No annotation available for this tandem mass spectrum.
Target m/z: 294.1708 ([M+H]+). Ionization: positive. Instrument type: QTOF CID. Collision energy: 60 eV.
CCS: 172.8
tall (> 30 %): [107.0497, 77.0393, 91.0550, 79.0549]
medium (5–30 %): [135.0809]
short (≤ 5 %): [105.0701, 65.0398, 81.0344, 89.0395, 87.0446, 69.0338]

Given [M+H]+, one obtains M = 294.1708 - 1.0073 = 293.1635 Da.
Mass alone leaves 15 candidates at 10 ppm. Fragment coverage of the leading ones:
C17H19N5 -1.8 ppm, 99%
C16H23NO4 +2.8 ppm, 100%
C14H20FN5O -5.7 ppm, 100%
Fragment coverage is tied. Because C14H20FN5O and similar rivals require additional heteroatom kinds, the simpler C16H23NO4 is chosen (+2.8 ppm; RDBE 6).
Key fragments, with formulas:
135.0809 C9H11O+, loss of C7H13NO3
107.0497 C7H7O+, loss of C9H17NO3
91.0550 C7H7+, loss of C9H17NO4; benzyl/tropylium
79.0549 C6H7+, loss of C10H17NO4
77.0393 C6H5+, loss of C10H19NO4; phenyl
Compound: CCOc1cccc(CNC(=O)C2(OCC)CCOC2)c1; Formula: C16H23NO4
